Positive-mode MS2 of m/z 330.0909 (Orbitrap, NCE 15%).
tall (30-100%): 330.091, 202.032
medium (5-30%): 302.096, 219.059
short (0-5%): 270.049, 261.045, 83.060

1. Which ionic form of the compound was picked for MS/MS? [M+H]+
2. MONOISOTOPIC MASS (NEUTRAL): 329.0834
3. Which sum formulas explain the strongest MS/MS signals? 302.096 C15H16N3O2S+; 219.059 C11H11N2OS+; 202.032 C11H8NOS+; 83.060 C4H7N2+
4. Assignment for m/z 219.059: C11H11N2OS+
5. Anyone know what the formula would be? C16H15N3O3S
6. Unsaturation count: 11
7. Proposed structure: Cc1csc(-c2cccc(C(=O)NC3CCC(=O)NC3=O)c2)n1
